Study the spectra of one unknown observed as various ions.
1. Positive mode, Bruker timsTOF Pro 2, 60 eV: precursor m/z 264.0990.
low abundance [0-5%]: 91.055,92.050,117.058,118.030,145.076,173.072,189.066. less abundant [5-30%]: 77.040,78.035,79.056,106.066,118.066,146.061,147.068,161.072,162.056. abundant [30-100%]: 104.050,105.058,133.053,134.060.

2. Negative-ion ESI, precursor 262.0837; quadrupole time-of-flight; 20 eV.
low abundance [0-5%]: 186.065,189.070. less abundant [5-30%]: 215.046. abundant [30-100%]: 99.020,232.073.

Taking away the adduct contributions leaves 263.0917 from 264.0990 as [M+H]+, 263.0910 from 262.0837 as [M-H]-.
formula	C12H13N3O4
fragments	from the [M+H]+ precursor, 134.060 C8H8NO+; 133.053 C8H7NO+; 106.066 C7H8N+; 105.058 C7H7N+; 104.050 C7H6N+
smiles	Cc1ccc2oc(C(=O)NC(CO)C(N)=O)cc2n1
name	(2S)-3-hydroxy-2-({5-methylfuro[3,2-b]pyridin-2-yl}formamido)propanamide
